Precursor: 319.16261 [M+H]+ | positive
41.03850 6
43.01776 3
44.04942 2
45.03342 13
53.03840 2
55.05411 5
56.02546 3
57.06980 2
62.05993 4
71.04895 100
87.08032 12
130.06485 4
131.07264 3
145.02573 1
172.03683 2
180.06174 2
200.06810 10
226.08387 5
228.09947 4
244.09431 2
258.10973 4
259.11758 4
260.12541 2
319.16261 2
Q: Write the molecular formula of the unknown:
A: C15H21F3N2O2
Q: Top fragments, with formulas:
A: 200.06810 C10H9F3N+; 87.08032 C5H11O+; 71.04895 C4H7O+; 45.03342 C2H5O+; 41.03850 C3H5+
Q: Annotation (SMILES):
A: COCCCCC(=NOCCN)c1ccc(C(F)(F)F)cc1
Q: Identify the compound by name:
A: fluvoxamine
Q: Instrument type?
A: Orbitrap ID-X
Q: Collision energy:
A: merged NCE 15/20/30/60
